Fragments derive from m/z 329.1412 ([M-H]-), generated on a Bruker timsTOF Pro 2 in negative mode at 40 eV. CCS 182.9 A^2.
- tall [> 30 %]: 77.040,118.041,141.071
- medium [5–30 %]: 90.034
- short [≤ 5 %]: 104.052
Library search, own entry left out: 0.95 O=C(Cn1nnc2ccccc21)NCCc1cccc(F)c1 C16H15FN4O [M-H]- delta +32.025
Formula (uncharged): C20H18N4O
Annotated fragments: 141.071 C11H9-, 118.041 C6H4N3-
Which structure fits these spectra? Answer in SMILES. c1cccc2nnn(CC(=O)NCCc3cccc4ccccc34)c12
